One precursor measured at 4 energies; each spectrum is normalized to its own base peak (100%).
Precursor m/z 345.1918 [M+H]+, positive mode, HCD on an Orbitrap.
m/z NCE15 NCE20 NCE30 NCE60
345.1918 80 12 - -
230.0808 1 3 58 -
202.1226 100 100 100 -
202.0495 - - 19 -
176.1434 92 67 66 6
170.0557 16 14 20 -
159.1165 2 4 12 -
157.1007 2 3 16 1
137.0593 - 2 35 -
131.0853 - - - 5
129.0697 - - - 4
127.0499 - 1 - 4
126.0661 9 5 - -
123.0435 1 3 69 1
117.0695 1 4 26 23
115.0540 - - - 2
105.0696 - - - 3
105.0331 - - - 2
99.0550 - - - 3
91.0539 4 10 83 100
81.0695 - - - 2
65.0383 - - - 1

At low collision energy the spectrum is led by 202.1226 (C13H16NO+); at high energy, 91.0539 (C7H7+) takes over.
Question: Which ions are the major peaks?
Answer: 202.1226 C13H16NO+; 176.1434 C12H18N+; 170.0557 C6H8N3O3+; 159.1165 C12H15+; 157.1007 C12H13+; 117.0695 C9H9+; 91.0539 C7H7+
Question: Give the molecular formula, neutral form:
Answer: C18H24N4O3
Question: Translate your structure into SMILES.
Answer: O=C(NCCN1C(=O)CNC1=O)N1CCC(Cc2ccccc2)CC1
